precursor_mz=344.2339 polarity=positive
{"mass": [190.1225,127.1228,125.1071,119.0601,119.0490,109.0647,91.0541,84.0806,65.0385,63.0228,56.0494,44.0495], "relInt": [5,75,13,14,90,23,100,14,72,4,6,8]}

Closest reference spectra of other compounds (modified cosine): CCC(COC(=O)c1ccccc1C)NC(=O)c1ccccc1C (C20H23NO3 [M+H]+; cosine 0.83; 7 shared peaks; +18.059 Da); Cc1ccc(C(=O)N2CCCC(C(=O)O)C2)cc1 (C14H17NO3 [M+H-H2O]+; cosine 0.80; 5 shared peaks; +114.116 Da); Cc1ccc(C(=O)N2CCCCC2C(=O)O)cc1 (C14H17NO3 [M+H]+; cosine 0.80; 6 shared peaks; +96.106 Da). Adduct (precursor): [M+H]+. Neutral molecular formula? C20H29N3O2. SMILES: Cc1ccc(C(=O)NC(C(=O)N2CCN3CCCC3C2)C(C)C)cc1. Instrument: Orbitrap ID-X, MSn scans merged into one pseudo-MS2. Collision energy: NCE 20/30/40/60 merged.
